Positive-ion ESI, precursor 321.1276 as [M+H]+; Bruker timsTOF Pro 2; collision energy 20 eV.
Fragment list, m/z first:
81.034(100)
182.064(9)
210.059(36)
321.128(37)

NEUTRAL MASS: 320.1195
PRECURSOR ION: C16H21N2O3S+
FRAGMENTS: 210.059 C10H12NO2S+; 182.064 C9H12NOS+; 81.034 C5H5O+
FORMULA: C16H20N2O3S
RDBE: 8
GROUPS: amide; thioether; furan
SMILES: CN(Cc1ccco1)C(=O)CSCc1noc2c1CCCC2
